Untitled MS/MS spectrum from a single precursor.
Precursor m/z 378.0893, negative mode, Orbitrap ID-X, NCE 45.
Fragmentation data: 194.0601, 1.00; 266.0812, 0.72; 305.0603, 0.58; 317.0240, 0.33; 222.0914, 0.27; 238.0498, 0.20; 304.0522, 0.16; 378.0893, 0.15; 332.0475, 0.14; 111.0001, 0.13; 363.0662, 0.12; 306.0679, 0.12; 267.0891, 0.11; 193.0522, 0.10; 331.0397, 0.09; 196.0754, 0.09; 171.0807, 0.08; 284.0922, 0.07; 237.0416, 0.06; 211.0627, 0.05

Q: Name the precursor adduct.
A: [M-H]-
Q: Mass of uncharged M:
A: 379.0975
Q: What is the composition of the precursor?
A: C22H17ClNO3-
Q: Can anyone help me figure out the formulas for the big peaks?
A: 304.0522 C19H11ClNO-; 266.0812 C16H12NO3-; 238.0498 C14H8NO3-; 222.0914 C15H12NO-; 194.0601 C13H8NO-
Q: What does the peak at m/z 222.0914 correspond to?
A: C15H12NO-
Q: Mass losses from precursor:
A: C3H6O2 (C3H6O2 (methyl acetate or propionic acid)) to 304.0522
Q: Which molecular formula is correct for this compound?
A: C22H18ClNO3
Q: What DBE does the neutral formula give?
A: 14
Q: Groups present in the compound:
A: ester, ketone, benzene ring, aryl chloride
Q: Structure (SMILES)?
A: CCOC(=O)C1=C(C)NC2=C(C(=O)c3ccccc32)C1c1cccc(Cl)c1
